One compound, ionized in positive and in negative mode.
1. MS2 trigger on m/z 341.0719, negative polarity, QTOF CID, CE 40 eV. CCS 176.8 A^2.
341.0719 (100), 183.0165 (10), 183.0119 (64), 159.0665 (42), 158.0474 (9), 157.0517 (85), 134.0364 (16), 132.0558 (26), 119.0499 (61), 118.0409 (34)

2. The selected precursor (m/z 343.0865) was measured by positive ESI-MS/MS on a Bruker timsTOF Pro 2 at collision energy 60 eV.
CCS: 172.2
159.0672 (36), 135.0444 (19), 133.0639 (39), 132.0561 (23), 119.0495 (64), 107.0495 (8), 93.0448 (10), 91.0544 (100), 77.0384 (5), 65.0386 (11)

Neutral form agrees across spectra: 342.0792 from 341.0719 as [M-H]-, 342.0792 from 343.0865 as [M+H]+.
Give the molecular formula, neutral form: C16H14N4O3S. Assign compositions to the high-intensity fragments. from the [M-H]- precursor, 183.0119 C8H7O3S-; 159.0665 C8H7N4-; 157.0517 C8H5N4-; 119.0499 C8H7O-. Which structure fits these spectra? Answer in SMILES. n1(-c2ncccc2NS(=O)(=O)c2ccc3c(c2)CCO3)cccn1.
